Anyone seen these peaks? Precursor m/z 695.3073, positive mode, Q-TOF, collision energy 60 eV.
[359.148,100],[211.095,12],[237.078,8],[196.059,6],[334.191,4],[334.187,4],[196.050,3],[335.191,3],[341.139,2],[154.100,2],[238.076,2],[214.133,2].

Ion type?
[2M+Na]+
State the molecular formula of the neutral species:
C19H20N4O2
Determine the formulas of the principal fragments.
359.148 C19H20N4NaO2+; 211.095 C10H12N4Na+; 196.050 C11H6N3O+
Structure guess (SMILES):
O=C(Cc1ccccc1OC)Nc1ccccc1-c1nncn1CC
